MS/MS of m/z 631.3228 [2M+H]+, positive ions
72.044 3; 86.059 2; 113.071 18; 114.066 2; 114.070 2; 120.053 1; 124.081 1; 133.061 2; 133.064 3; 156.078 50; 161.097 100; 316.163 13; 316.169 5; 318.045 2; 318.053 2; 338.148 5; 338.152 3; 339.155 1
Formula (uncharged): C17H21N3O3. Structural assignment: Cc1noc(C)c1NC(=O)NC1(c2cccc(OC)c2)CCC1. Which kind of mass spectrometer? Bruker timsTOF Pro 2. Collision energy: 40 eV. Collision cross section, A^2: 245.2.
